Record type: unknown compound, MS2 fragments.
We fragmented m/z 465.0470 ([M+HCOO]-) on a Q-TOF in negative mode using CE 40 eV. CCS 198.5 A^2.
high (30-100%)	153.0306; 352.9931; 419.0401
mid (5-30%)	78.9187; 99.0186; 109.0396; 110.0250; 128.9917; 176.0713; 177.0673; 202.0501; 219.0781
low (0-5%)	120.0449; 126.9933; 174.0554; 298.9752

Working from [M+HCOO]-: M = 465.0470 - 44.9982 = 420.0488 Da.
Elemental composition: C19H18BrFN2O3, +0.7 ppm, RDBE 11.
Interpreting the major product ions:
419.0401 C19H17BrFN2O3-, loss of formic acid from the adduct (CH2O2)
177.0673 C9H9N2O2-, loss of C11H10BrFO3
176.0713 C10H10NO2-, loss of C10H9BrFNO3
153.0306 C6H5N2O3-, loss of C14H14BrFO2
78.9187 Br-, loss of C20H19FN2O5; bromide
Suggested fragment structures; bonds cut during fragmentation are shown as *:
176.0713 *CN1C(=O)C2C3C=CC(C3)C2C1=O
What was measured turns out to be O=C(CN1C(=O)C2C3C=CC(C3)C2C1=O)NCCc1ccc(F)c(Br)c1, i.e. C19H18BrFN2O3.
Stereoisomers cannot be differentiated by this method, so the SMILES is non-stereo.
